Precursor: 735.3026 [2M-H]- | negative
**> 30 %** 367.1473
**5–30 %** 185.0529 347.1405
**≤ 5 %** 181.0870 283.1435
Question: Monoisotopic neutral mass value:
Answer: 368.1548
Question: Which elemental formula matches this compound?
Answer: C18H22F2N2O4
Question: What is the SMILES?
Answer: CC(=O)Nc1cc(NC(=O)CC2(CC(=O)O)CCCCC2)c(F)cc1F
Question: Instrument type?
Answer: Bruker timsTOF Pro 2
Question: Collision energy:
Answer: 40 eV
Question: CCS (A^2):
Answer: 255.8
